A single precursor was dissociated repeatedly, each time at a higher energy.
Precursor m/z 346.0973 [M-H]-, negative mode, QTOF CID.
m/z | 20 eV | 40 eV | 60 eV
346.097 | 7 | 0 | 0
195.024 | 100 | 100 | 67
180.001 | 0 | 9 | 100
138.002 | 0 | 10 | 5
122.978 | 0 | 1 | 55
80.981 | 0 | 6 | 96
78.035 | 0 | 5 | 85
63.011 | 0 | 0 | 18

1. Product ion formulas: 195.024 C8H7N2O2S-, 78.035 C5H4N-
2. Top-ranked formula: C15H17N5O3S
3. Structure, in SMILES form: Cn1c(=O)c2cc(C(=O)NCCCn3ccnc3)sc2n(C)c1=O
